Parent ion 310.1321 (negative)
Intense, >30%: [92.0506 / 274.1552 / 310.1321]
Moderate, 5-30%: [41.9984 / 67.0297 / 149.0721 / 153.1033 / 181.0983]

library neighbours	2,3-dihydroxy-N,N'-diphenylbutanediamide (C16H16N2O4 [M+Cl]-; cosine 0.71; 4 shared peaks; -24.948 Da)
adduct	[M+Cl]-
neutral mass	275.1634
formula	C15H21N3O2
fragments	274.1552 C15H20N3O2-, 181.0983 C9H13N2O2-, 153.1033 C8H13N2O-, 149.0721 C8H9N2O-, 92.0506 C6H6N-, 67.0297 C3H3N2-, 41.9984 CNO-
diagnostic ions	41.9984 = cyanate
smiles	Cc1ncccc1C(=O)NCC(=O)NC1CCCCC1
instrument	Orbitrap ID-X, MSn scans merged into one pseudo-MS2
collision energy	stepped or merged NCE 15/20/40/60
